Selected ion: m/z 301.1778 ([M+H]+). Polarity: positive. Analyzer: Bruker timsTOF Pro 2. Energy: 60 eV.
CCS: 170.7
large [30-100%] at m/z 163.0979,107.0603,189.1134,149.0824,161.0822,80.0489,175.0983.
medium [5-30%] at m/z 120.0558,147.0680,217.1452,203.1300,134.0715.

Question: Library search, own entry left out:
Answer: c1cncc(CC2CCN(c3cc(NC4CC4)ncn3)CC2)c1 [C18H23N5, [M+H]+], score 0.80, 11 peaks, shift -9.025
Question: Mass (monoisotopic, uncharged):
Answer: 300.1699
Question: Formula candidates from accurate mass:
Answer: C15H20N6O (+2.2 ppm), C14H24N2O5 (+6.7 ppm), C9H25ClN6O3 (+9.5 ppm); 22 CHNOPSFCl formulas within 10 ppm
Question: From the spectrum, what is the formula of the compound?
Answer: C15H20N6O
Question: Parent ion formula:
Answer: C15H21N6O+
Question: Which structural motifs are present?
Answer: piperidine, pyrimidine
Question: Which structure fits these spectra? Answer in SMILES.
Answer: Cc1noc(C2CCCN(c3cc(NC4CC4)ncn3)C2)n1
Question: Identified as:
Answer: N-cyclopropyl-6-[3-(3-methyl-1,2,4-oxadiazol-5-yl)piperidin-1-yl]pyrimidin-4-amine
